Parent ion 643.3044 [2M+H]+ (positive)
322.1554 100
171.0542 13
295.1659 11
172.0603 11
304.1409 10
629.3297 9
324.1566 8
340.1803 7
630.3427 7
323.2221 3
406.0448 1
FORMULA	C19H19N3O2
FRAGMENTS	322.1554 C19H20N3O2+; 171.0542 C10H7N2O+
SMILES	COc1cc(NC(=O)c2ccn(-c3ccccc3)n2)c(C)cc1C
INSTRUMENT	Bruker timsTOF Pro 2
COLLISION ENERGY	20/40/60 eV combined
CCS	252.3
